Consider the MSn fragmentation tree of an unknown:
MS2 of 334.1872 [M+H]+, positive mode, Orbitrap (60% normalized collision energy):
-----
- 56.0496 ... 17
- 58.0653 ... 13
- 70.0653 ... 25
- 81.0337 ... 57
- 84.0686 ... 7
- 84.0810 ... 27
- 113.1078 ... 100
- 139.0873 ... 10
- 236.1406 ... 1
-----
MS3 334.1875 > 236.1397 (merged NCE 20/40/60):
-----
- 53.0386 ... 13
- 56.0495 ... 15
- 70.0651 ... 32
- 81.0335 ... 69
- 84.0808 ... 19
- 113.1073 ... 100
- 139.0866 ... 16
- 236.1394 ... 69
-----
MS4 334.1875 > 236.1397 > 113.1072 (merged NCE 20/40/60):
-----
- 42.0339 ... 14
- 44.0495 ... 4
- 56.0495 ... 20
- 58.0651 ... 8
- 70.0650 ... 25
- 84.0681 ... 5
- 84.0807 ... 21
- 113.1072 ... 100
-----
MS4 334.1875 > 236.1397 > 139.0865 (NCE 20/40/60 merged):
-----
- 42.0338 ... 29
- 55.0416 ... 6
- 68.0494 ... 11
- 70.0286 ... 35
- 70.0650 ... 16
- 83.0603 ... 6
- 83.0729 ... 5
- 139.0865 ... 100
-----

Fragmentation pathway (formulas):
C16H24N5O3+ -(C4H6N2O)-> C12H18N3O2+ -(C6H5NO2)-> C6H13N2+
C16H24N5O3+ -(C4H6N2O)-> C12H18N3O2+ -(C5H7NO)-> C7H11N2O+
FORMULA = C16H23N5O3
SMILES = CCc1noc(C(C)N2CCN(C(=O)NCc3ccco3)CC2)n1
